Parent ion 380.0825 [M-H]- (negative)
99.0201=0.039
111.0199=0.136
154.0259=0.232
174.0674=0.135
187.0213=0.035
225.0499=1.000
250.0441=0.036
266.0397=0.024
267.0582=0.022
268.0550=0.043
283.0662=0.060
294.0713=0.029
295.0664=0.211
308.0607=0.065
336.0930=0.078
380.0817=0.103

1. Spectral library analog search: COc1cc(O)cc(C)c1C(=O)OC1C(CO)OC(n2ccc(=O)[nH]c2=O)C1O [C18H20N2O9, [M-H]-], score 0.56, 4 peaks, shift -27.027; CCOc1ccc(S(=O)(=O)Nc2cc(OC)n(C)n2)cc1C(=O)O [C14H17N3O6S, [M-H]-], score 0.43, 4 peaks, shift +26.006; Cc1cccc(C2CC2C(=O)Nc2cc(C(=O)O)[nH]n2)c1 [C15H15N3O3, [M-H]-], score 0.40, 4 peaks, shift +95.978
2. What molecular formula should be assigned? C18H15N5O3S
3. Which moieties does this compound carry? amide; benzene ring; thiophene; pyrazole
4. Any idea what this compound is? N-[2-(5-oxo-2,5-dihydro-1,2,4-oxadiazol-3-yl)ethyl]-1-phenyl-3-(thiophen-2-yl)-1H-pyrazole-4-carboxamide
5. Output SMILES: c1(-c2cccs2)nn(-c2ccccc2)cc1C(=O)NCCc1nc(=O)o[nH]1
6. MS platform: Bruker timsTOF Pro 2
7. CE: 40 eV
8. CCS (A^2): 189.0
